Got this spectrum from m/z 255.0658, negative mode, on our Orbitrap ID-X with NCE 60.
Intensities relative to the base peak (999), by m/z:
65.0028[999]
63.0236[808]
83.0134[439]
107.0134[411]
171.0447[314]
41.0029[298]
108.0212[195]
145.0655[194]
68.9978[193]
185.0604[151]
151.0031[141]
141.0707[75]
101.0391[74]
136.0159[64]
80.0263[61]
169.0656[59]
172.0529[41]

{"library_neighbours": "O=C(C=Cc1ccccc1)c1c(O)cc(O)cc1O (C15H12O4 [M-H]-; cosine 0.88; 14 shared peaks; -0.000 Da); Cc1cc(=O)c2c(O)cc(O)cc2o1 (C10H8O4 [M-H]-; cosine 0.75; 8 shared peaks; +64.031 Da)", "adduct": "[M-H]-", "neutral_mass": "256.0736", "formula": "C15H12O4", "fragments": "185.0604 C12H9O2-; 151.0031 C7H3O4-; 108.0212 C6H4O2-; 107.0134 C6H3O2-; 101.0391 C8H5-; 68.9978 C3HO2-; 63.0236 C5H3-; 41.0029 C2HO-", "rdbe": "10", "class": "Flavonoids / Flavans", "np_class": "Shikimates and Phenylpropanoids / Flavonoids", "smiles": "O=C1CC(c2ccccc2)Oc2cc(O)cc(O)c21", "name": "Pinocembrin", "reported_from": "Glycyrrhiza glabra, Boesenbergia rotunda, Populus candicans and others"}
